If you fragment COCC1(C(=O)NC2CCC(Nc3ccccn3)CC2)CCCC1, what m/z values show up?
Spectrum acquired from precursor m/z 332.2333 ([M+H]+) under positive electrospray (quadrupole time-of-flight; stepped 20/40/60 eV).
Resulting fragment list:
77.0386 2 C6H5+
78.0340 5 C5H4N+
79.0542 15 C6H7+
81.0700 72 C6H9+
83.0855 3 C6H11+
95.0608 23 C5H7N2+
113.0966 33 C7H13O+
133.0764 2 C8H9N2+
141.0918 2 C8H13O2+
175.1236 15 C11H15N2+
238.1807 32 C14H24NO2+
332.2340 100 C19H30N3O2+
Ion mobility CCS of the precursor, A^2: 180.1
